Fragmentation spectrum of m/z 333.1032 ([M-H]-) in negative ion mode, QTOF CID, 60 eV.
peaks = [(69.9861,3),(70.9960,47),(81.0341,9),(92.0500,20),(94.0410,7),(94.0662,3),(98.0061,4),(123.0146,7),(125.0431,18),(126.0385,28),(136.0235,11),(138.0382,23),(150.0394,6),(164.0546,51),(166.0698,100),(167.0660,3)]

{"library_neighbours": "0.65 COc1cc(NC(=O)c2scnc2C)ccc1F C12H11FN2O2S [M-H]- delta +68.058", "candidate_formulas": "C15H18N4O3S (+1.5 ppm), C12H16F2N4O5 (+4.8 ppm), C15H15FN4O4 (+8.2 ppm); 77 CHNOPSFCl formulas within 10 ppm", "formula": "C15H18N4O3S", "fragments": "166.0698 C9H12NS-; 164.0546 C9H10NS-; 126.0385 C6H8NS-", "smiles": "O=C(O)Cn1ccc(NC(=O)Cc2csc(C3CCCC3)n2)n1"}
